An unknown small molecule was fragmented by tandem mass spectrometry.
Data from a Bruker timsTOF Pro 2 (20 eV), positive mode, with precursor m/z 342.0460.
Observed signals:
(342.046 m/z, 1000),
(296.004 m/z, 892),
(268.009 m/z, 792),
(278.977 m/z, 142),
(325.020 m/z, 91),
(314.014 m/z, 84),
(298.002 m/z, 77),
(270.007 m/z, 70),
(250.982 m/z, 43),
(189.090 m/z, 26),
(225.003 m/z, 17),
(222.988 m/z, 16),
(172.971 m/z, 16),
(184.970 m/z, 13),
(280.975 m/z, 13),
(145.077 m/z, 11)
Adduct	[M+H]+
Neutral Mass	341.0375
Precursor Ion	C13H17BrN3O3+
Fragments	296.004 C11H11BrN3O2+, 278.977 C11H8BrN2O2+, 268.009 C10H11BrN3O+
Neutral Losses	C2H6O (ethanol) to 296.004; C3H6O2 (C3H6O2 (methyl acetate or propionic acid)) to 268.009
Formula	C13H16BrN3O3
Smiles	CCOC(=O)c1nc(N2CCC(C(N)=O)C2)ccc1Br
